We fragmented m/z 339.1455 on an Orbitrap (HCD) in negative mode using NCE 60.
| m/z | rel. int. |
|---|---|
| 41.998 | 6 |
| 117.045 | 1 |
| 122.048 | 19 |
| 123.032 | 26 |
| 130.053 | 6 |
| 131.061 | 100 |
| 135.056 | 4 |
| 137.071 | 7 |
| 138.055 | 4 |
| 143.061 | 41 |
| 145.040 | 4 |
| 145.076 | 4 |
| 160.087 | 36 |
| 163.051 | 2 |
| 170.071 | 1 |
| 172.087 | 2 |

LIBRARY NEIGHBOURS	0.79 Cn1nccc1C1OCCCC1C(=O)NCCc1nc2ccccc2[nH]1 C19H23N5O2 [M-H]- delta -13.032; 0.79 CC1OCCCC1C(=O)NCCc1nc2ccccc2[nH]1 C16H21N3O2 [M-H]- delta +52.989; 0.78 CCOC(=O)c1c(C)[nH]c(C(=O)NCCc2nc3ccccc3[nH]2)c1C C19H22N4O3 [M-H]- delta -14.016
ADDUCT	[M-H]-
FORMULA	C18H20N4O3
SMILES	COc1cn(CC(=O)NCCc2nc3ccccc3[nH]2)c(C)cc1=O
NAME	EiM08-43218
